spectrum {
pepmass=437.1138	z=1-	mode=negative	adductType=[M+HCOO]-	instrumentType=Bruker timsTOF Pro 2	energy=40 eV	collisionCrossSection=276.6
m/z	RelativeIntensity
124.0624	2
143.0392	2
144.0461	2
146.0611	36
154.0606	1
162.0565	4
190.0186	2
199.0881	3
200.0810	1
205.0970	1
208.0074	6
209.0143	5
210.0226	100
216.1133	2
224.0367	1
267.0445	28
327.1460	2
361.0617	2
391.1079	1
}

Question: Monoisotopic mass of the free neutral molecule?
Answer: 392.1154
Question: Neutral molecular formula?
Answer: C17H20N4O5S
Question: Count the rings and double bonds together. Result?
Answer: 10
Question: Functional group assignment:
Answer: lactam; alcohol; sulfonamide; benzene ring; pyrrolidine
Question: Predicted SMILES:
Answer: CCc1noc(C2CC(O)CN2S(=O)(=O)c2ccc3c(c2)C(=O)NCC3)n1
